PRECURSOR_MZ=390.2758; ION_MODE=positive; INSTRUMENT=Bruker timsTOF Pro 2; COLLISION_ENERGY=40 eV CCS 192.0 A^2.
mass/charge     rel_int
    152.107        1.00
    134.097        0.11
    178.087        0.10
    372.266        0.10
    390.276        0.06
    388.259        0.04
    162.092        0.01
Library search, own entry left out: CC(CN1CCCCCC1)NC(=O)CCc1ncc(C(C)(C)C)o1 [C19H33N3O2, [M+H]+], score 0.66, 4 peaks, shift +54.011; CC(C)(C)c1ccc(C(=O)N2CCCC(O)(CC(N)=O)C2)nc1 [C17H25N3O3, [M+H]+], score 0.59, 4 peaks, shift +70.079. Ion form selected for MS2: [M+H]+. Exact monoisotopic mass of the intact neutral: 389.2678. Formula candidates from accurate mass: C22H35N3O3 (+1.8 ppm), C16H36N7O2P (+4.4 ppm), C17H35F4N3O2 (+5.1 ppm), C17H33F2N7O (-7.6 ppm); 22 CHNOPSFCl formulas within 10 ppm. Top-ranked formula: C22H35N3O3. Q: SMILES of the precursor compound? CC1CCCN(C(=O)C2CCN(C(=O)CN3CC4CC5CC4C3C5O)CC2)C1.
